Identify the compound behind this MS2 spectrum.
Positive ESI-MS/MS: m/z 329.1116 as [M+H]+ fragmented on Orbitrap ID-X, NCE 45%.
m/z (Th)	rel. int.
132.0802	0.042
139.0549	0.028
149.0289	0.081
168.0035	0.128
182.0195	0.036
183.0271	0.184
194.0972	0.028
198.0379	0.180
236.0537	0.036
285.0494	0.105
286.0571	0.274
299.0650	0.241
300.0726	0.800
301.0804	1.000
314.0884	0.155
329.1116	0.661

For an [M+H]+ ion, the uncharged species has mass 329.1116 - 1.0073 = 328.1043 Da.
Taking C18H17FN2OS from the 38 candidates at 5 ppm (-0.7 ppm error, RDBE 11).
Reading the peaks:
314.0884 C17H15FN2OS+, loss of a methyl radical (CH3)
301.0804 C16H14FN2OS+, loss of ethylene (C2H4)
300.0726 C16H13FN2OS+, loss of C2H5
299.0650 C16H12FN2OS+, loss of C2H6
286.0571 C15H11FN2OS+, loss of C3H7
285.0494 C15H10FN2OS+, loss of C3H8
236.0537 C12H11FNOS+, loss of C6H7N
Correct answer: CCn1c(-c2ccc(OC)c(F)c2)csc1=Nc1ccccc1 with formula C18H17FN2OS
